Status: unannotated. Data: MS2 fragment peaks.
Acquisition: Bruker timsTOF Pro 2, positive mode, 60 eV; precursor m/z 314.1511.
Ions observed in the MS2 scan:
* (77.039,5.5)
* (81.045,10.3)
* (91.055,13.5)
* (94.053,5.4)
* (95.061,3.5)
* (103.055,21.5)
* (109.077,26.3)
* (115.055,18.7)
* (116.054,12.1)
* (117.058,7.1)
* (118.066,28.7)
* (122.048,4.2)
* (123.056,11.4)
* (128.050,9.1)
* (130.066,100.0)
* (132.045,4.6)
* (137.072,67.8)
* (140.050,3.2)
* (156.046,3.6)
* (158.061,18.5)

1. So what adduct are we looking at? [M+H]+
2. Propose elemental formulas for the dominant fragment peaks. 137.072 C7H9N2O+; 130.066 C9H8N+; 118.066 C8H8N+; 109.077 C6H9N2+; 103.055 C8H7+
3. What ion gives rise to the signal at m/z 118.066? C8H8N+
4. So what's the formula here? C17H19N3O3
5. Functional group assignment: carboxylic acid, amide, benzene ring, pyrazole
6. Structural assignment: CCc1cc(C(=O)N2CC(CC(=O)O)c3ccccc32)n(C)n1
